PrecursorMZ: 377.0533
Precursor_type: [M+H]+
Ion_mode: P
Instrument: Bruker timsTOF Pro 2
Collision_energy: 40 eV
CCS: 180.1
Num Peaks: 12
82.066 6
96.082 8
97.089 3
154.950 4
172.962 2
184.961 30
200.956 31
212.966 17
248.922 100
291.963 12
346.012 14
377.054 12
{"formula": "C14H21BrN2O3S", "groups": "methoxy, secondary amine, sulfonamide, benzene ring, piperidine, aryl bromide", "smiles": "c1(S(=O)(=O)N2CCCC(CNC)C2)ccc(OC)c(Br)c1"}
